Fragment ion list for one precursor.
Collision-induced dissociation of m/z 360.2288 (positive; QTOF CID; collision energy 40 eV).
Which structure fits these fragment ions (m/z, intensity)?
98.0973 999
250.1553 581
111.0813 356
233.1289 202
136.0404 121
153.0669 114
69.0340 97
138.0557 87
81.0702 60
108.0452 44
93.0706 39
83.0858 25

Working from [M+H]+: M = 360.2288 - 1.0073 = 359.2215 Da.
Of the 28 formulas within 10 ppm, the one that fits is C20H29N3O3 (+1.8 ppm, RDBE 8).
Annotated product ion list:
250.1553 C13H20N3O2+, loss of C7H10O
233.1289 C13H17N2O2+, loss of C7H13NO
136.0404 C7H6NO2+, loss of C13H24N2O
111.0813 C7H11O+, loss of C13H19N3O2
98.0973 C6H12N+, loss of C14H18N2O3
Hence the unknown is CCC1(C)CC1C(=O)N1CC(NC(=O)c2cncc(OC)c2)CCC1C, corresponding to C20H29N3O3.
